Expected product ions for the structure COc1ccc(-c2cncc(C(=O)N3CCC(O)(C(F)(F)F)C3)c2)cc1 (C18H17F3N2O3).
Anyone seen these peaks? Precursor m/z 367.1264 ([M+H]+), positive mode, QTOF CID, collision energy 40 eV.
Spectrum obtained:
m/z 143.074 I 3, m/z 144.057 I 3, m/z 155.073 I 6, m/z 159.082 I 5, m/z 171.068 I 8
m/z 184.077 I 4, m/z 186.092 I 21, m/z 199.064 I 3, m/z 214.087 I 100, m/z 324.109 I 11
m/z 352.104 I 14, m/z 367.127 I 89
CCS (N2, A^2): 189.1
